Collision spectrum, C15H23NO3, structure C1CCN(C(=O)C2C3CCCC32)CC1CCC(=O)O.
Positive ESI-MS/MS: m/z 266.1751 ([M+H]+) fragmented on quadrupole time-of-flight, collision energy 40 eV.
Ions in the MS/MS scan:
Tall [above 30% of base peak]: m/z 79.0546; 81.0701; 95.0863; 96.0813; 109.0655; 140.1076
Medium [5-30%]: m/z 67.0545; 77.0389; 93.0706; 123.0812; 138.0921; 158.1174
CCS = 161.5
